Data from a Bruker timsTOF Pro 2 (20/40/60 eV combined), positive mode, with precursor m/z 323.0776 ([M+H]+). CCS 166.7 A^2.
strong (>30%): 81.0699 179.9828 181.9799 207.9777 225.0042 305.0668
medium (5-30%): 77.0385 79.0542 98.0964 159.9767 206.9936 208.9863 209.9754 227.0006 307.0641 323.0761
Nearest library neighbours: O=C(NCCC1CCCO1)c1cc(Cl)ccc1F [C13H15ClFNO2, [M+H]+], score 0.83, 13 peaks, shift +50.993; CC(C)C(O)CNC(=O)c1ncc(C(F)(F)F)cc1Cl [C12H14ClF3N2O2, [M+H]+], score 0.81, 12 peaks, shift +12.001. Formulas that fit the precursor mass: C14H18ClF2O2P (+0.7 ppm), C8H11F5N4O4 (+0.9 ppm), C13H14ClF3N2O2 (+2.3 ppm), C9H16F2O10 (-2.6 ppm), C14H17F3OS2 (+9.4 ppm); 83 CHNOPSFCl formulas within 10 ppm. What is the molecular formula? C13H14ClF3N2O2. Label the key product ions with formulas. 305.0668 C13H13ClF3N2O+; 225.0042 C7H5ClF3N2O+; 207.9777 C7H2ClF3NO+; 179.9828 C6H2ClF3N+; 81.0699 C6H9+. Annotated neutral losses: H2O (water) to 305.0668. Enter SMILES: O=C(NC(CO)C1CCC1)c1ncc(C(F)(F)F)cc1Cl.
